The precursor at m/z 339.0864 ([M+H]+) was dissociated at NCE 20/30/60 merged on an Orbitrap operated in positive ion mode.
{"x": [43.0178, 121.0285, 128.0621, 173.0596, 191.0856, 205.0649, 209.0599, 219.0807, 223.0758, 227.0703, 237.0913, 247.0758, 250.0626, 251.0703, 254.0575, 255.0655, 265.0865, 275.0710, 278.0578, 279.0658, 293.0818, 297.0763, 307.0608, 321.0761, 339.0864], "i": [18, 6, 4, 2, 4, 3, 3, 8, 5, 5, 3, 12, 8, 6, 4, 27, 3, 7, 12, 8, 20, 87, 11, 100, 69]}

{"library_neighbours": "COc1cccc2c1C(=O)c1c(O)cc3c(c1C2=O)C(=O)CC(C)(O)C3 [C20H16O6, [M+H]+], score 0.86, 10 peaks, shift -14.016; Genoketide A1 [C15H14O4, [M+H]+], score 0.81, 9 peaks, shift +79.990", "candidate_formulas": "C19H14O6 (+0.3 ppm), C17H16F2O3S (+0.9 ppm), C10H22ClF2N2O2PS (-1.5 ppm), C12H20ClFN4S2 (-3.2 ppm); 55 CHNOPSFCl formulas within 5 ppm", "formula": "C19H14O6", "np_class": "Polyketides / Polycyclic aromatic polyketides / Angucyclines", "smiles": "c1(O)cc2c(c3c1C(=O)c1c(O)cccc1C3=O)C(=O)CC(C)(O)C2", "name": "Rabelomycin", "main_genus": "Streptomyces"}
